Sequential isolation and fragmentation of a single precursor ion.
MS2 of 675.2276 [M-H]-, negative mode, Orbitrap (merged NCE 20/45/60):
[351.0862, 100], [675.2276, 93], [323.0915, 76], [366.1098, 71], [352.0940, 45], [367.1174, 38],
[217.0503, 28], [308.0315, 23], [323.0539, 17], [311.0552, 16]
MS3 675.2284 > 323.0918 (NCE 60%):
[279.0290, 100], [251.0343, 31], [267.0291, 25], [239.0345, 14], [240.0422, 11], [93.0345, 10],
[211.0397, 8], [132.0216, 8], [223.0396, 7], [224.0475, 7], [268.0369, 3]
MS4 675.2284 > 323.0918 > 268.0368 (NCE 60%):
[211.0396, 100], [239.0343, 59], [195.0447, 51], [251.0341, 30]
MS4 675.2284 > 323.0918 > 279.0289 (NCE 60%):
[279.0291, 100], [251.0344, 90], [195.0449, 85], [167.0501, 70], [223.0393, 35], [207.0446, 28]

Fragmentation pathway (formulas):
C33H39O15- -(C14H24O10)-> C19H15O5- -(C4H7)-> C15H8O5-
C33H39O15- -(C14H24O10)-> C19H15O5- -(C3H8)-> C16H7O5-
Formula: C33H40O15
Name: Sagittatoside A
Smiles: COc1ccc(-c2oc3c(CC=C(C)C)c(O)cc(O)c3c(=O)c2OC2OC(C)C(O)C(O)C2OC2OC(CO)C(O)C(O)C2O)cc1
Reported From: Epimedium sagittatum, Epimedium grandiflorum, Epimedium diphyllum
